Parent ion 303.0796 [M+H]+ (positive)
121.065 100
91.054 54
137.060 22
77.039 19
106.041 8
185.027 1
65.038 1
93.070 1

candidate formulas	C15H14N2O3S (-0.6 ppm), C12H15FN2O4S (-4.4 ppm), C11H16ClN4O2P (+7.9 ppm), C11H10N8OS (+8.3 ppm); 60 CHNOPSFCl formulas within 10 ppm
formula	C15H14N2O3S
fragments	121.065 C8H9O+, 106.041 C7H6O+, 91.054 C7H7+, 77.039 C6H5+
smiles	COc1ccc(S(=O)(=O)n2cnc3ccccc32)c(C)c1
instrument	Bruker timsTOF Pro 2
collision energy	40 eV
ccs	163.6
